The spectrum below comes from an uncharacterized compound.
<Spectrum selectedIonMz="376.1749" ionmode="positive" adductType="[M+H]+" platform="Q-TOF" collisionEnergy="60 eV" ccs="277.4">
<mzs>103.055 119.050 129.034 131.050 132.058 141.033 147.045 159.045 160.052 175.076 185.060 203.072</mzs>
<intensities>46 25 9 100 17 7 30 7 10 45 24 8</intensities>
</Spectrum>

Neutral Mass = 375.1682
Precursor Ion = C20H26NO6+
Fragments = 175.076 C11H11O2+; 147.045 C9H7O2+; 131.050 C9H7O+; 119.050 C8H7O+; 103.055 C8H7+
Formula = C20H25NO6
Groups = carboxylic acid, amide, benzene ring
Smiles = O=C(O)CCN(C(=O)C1CC1c1ccc2c(c1)OCCO2)C1CCOCC1
